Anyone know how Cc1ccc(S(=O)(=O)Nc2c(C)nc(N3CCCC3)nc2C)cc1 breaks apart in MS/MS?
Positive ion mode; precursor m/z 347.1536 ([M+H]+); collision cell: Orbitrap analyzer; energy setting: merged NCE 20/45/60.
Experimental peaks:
[96.0681, 2];[123.0790, 19] C6H9N3+;[137.0947, 3] C7H11N3+;[163.0979, 4] C8H11N4+;[164.1057, 31] C8H12N4+;[191.1292, 4] C10H15N4+;[192.1371, 100];[347.1534, 94] C17H23N4O2S+
